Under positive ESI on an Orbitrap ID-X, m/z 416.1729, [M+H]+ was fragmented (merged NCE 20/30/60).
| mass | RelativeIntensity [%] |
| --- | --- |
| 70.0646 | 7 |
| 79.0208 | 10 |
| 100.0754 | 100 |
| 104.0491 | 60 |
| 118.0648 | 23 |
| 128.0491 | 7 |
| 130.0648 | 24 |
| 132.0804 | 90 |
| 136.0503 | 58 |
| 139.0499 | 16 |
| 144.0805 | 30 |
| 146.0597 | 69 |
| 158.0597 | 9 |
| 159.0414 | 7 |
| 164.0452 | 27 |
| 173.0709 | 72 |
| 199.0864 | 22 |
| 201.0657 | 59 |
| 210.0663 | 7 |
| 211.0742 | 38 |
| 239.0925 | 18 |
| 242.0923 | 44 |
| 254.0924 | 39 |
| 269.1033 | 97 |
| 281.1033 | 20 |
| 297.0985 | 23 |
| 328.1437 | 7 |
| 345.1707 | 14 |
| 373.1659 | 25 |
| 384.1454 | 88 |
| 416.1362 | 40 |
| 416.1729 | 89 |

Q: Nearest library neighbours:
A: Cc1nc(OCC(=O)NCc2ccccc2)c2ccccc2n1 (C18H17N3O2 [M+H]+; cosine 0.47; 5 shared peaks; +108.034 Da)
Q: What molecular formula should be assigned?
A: C23H21N5O3
Q: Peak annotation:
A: 384.1454 C22H18N5O2+; 269.1033 C14H13N4O2+; 132.0804 C9H10N+
Q: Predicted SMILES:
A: COCc1cc2nn(CC(=O)N3CCc4ccccc43)c(=O)n2c(-c2ccccc2)n1
